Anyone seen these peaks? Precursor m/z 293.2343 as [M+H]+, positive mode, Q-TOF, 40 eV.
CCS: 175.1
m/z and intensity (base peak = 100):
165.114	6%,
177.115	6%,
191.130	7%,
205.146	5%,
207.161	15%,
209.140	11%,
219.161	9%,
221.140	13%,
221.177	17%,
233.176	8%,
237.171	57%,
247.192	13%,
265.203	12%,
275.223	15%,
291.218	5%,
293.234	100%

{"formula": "C16H28N4O", "smiles": "CCCCN(CC)c1cc(N2CCCC(CO)C2)ncn1", "name": "(1-{6-[butyl(ethyl)amino]pyrimidin-4-yl}piperidin-3-yl)methanol"}
